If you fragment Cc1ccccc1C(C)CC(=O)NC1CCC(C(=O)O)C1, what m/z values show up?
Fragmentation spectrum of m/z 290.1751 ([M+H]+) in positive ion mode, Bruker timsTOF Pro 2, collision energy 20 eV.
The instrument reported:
112.077 / 100 (C6H10NO+)
130.087 / 82 (C6H12NO2+)
119.086 / 60 (C9H11+)
290.176 / 60 (C17H24NO3+)
244.170 / 8 (C16H22NO+)
161.097 / 5 (C11H13O+)
CCS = 169.7
